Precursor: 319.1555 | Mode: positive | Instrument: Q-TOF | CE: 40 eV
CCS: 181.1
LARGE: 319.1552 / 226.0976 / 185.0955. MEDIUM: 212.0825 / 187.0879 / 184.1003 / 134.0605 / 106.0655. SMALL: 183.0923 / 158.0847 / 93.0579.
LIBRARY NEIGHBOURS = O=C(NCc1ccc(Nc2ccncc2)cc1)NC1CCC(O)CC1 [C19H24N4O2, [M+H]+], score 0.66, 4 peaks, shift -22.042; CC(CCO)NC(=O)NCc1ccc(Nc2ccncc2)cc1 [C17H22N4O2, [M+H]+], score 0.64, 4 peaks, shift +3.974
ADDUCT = [M+H]+
NEUTRAL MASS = 318.1481
CANDIDATE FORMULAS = C19H18N4O (+0.5 ppm), C8H23FN6O4S (-1.0 ppm), C16H27FOS2 (-1.6 ppm), C18H22O5 (+4.7 ppm), C15H26O5S (-5.9 ppm); 37 CHNOPSFCl formulas within 10 ppm
FORMULA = C19H18N4O
SMILES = O=C(CCc1cccnc1)Nc1ccc(Nc2ccncc2)cc1
NAME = 3-(pyridin-3-yl)-N-{4-[(pyridin-4-yl)amino]phenyl}propanamide
